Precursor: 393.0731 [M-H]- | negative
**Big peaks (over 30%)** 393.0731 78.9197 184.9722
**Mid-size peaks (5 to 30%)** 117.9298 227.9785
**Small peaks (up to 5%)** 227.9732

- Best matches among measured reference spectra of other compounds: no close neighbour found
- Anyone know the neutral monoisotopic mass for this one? 394.0805
- Provide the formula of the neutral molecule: C17H20BrFN4O
- Annotate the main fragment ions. 227.9785 C7H7BrN3O-; 184.9722 C6H6BrN2-; 78.9197 Br-
- Identify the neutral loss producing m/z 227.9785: C10H12FN
- What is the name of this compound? 4-bromo-3-cyclopropyl-N-[2-(dimethylamino)-2-(3-fluorophenyl)ethyl]-1H-pyrazole-5-carboxamide
- What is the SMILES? CN(C)C(CNC(=O)c1[nH]nc(C2CC2)c1Br)c1cccc(F)c1
- Instrument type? Bruker timsTOF Pro 2
- CE: 20/40/60 eV combined
- Collision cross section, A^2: 190.9
